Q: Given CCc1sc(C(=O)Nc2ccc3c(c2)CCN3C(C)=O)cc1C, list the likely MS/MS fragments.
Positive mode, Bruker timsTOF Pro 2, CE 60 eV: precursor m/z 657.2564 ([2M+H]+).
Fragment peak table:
- s (>30%): 127.058 [C7H11S+], 153.037 [C8H9OS+], 329.132 [C18H21N2O2S+]
- m (5-30%): 99.024 [C8H3+], 133.076 [C8H9N2+], 175.088 [C10H11N2O+]
Ion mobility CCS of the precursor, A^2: 267.2
